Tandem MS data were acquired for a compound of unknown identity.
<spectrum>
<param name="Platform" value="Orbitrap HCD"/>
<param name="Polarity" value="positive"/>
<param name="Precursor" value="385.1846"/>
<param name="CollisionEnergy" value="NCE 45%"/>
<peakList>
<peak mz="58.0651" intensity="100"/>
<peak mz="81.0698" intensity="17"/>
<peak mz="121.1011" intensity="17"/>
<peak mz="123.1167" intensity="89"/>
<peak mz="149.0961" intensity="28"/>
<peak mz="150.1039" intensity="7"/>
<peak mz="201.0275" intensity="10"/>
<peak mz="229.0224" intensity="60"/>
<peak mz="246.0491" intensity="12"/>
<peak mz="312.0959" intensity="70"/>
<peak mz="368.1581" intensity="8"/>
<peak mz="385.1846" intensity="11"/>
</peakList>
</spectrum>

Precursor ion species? [M+H]+. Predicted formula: C19H33BrN2O. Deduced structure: CC1(C)CC(NC(=O)C23CCC(C)(C2Br)C3(C)C)CC(C)(C)N1. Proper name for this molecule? 6-bromo-4,5,5-trimethyl-N-(2,2,6,6-tetramethylpiperidin-4-yl)bicyclo[2.1.1]hexane-1-carboxamide.
